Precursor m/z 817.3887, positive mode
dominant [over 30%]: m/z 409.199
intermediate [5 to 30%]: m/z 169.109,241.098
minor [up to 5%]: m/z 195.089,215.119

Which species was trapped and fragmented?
[2M+H]+
Exact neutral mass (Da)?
408.1910
Elemental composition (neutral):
C21H24N6O3
What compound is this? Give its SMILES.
c1(NC(=O)N2CCC(c3nc(=O)[nH][nH]3)CC2)ccc(Oc2ccc(C)c(C)c2)nc1
Identify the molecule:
N-[6-(3,4-dimethylphenoxy)pyridin-3-yl]-4-(5-oxo-2,5-dihydro-1H-1,2,4-triazol-3-yl)piperidine-1-carboxamide
Which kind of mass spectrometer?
Bruker timsTOF Pro 2
CE:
40 eV
Collision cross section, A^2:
272.4
